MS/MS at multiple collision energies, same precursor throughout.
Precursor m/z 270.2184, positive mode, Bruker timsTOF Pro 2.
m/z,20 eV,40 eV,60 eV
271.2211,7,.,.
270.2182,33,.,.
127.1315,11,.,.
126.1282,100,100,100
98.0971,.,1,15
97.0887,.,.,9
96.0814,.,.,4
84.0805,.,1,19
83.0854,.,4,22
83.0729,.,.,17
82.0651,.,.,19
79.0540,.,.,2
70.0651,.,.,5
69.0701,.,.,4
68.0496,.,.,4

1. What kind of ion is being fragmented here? [M+H]+
2. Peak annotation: 126.1282 C8H16N+, 98.0971 C6H12N+, 84.0805 C5H10N+, 83.0854 C6H11+, 83.0729 C5H9N+, 82.0651 C5H8N+
3. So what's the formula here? C14H27N3O2
4. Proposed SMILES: CCN(CC(=O)NC)C(=O)CN1CCCC(CC)C1
